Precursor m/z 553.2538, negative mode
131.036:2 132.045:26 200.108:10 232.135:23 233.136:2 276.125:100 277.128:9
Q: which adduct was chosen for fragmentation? [2M-H]-
So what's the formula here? C15H19NO4
Formula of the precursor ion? C30H37N2O8-
Best-matching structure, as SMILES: N1(C(=O)c2ccccc2COC)CCCC(C(=O)O)C1
Instrument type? Bruker timsTOF Pro 2
Energy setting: 20/40/60 eV combined
Collision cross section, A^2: 230.5
